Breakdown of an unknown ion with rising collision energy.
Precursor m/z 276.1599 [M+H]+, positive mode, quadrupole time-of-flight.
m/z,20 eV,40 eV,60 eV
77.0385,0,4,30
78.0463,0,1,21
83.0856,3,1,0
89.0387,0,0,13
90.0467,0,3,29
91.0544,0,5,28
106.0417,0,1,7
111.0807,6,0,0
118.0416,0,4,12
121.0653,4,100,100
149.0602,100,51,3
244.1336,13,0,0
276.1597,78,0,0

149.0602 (C9H9O2+) is most intense at low collision energy but is overtaken by 121.0653 (C8H9O+) at high collision energy.
Fragment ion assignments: 244.1336 C15H18NO2+, 149.0602 C9H9O2+, 121.0653 C8H9O+, 118.0416 C8H6O+, 91.0544 C7H7+, 90.0467 C7H6+, 89.0387 C7H5+, 78.0463 C6H6+
Which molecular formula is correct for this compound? C16H21NO3
Enter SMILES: COC(=O)c1ccc(CNC(=O)CC2CCCC2)cc1
